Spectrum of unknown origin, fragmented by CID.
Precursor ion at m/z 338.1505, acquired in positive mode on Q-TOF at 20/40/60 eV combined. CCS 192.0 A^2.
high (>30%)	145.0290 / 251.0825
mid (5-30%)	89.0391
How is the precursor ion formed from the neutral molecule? [M+H]+
What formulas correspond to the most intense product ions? 251.0825 C15H11N2O2+, 145.0290 C9H5O2+, 89.0391 C7H5+
Elemental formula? C19H19N3O3
Annotated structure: O=C(Nc1ccc(CN2CCOCC2)cn1)c1cc2ccccc2o1
Which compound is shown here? N-{5-[(morpholin-4-yl)methyl]pyridin-2-yl}-1-benzofuran-2-carboxamide
